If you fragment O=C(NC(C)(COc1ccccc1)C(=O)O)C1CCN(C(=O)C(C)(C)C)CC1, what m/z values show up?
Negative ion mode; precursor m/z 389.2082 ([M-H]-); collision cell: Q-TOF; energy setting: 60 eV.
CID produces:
93.035 / 1.00 (C6H5O-) | 100.077 / 0.12 (C5H10NO-) | 168.138 / 0.03 (C10H18NO-)
